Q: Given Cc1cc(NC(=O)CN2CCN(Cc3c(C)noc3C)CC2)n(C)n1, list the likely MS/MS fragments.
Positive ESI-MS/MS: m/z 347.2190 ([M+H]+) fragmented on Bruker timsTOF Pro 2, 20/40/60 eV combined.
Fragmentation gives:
intense, over 30%:
68.0500 [C4H6N+]; 99.0920 [C5H11N2+]; 110.0604 [C6H8NO+]; 208.1447 [C11H18N3O+]; 238.1667 [C11H20N5O+]; 347.2193 [C17H27N6O2+]
moderate, 5 to 30%:
97.0765 [C5H9N2+]; 112.0873 [C5H10N3+]; 221.1400 [C11H17N4O+]; 236.1506 [C11H18N5O+]; 250.1667 [C12H20N5O+]
faint, up to 5%:
70.0657 [C4H8N+]
